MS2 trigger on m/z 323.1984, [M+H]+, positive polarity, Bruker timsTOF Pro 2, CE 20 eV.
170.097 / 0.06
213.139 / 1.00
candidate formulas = C18H22N6 (+1.6 ppm), C14H30N2O4S (-4.7 ppm), C11H27N6O3P (+9.0 ppm), C16H32Cl2N2 (-9.7 ppm); 24 CHNOPSFCl formulas within 10 ppm
formula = C18H22N6
precursor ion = C18H23N6+
smiles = c1ccc2c(C3CCN(Cc4nnnn4C4CC4)CC3)c[nH]c2c1
